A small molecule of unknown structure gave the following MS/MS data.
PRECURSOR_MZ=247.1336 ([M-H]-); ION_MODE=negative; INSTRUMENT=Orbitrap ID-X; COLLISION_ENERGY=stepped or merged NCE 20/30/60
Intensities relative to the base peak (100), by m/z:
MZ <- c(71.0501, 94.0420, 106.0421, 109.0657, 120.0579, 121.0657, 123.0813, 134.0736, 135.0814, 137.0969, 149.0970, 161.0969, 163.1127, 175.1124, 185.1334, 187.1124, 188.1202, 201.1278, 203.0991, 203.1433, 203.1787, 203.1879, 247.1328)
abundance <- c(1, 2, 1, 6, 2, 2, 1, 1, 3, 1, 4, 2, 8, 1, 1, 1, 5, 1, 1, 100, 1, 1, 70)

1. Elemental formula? C15H20O3
2. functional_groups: carboxylic acid, ketone
3. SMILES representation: C=C(C(=O)O)C1CCC(C)C2CC(=O)C(C)=C2C1
4. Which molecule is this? Rupestonic acid
